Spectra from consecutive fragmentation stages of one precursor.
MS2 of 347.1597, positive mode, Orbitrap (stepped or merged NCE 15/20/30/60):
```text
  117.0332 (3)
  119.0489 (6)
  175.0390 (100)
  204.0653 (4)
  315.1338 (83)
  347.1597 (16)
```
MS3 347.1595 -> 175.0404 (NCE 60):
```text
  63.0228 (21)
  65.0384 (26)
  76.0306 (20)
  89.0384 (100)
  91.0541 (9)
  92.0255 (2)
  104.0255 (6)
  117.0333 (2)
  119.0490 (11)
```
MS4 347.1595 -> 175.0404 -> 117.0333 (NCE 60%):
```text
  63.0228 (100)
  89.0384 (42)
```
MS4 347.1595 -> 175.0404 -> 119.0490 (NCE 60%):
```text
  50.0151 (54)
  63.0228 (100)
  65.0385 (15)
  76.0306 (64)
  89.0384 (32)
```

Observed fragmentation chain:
C18H23N2O5+ -(C5H18NO5)-> C13H5N+
{"adduct": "[M+H]+", "formula": "C18H22N2O5", "smiles": "C1CC(CNC(=O)c2cc3cccc(OC)c3o2)CCN1C(=O)OC"}
